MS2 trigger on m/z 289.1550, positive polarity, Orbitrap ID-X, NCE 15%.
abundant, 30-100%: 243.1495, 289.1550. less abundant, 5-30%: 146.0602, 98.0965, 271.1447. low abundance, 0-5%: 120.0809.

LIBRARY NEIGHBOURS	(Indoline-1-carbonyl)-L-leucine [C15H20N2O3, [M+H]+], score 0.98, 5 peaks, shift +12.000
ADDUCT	[M+H]+
FORMULA	C16H20N2O3
PRECURSOR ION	C16H21N2O3+
FRAGMENTS	271.1447 C16H19N2O2+, 243.1495 C15H19N2O+, 146.0602 C9H8NO+, 120.0809 C8H10N+, 98.0965 C6H12N+
SMILES	O=C(NC1(C(=O)O)CCCCC1)N1CCc2ccccc21
